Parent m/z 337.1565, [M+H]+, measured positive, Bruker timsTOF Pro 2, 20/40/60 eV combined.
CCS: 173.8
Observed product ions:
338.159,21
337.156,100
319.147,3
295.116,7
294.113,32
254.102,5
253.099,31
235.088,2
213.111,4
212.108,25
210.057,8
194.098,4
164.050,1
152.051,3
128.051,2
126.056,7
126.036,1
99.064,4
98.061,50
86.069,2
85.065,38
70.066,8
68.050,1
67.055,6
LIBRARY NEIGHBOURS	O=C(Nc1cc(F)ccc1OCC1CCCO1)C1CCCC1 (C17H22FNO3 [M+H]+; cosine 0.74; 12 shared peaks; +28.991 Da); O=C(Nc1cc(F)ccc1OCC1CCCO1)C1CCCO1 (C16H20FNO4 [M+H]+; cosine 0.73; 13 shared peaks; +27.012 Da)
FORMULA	C17H21FN2O4
SMILES	CN1CC(C(=O)Nc2cc(F)ccc2OCC2CCCO2)CC1=O
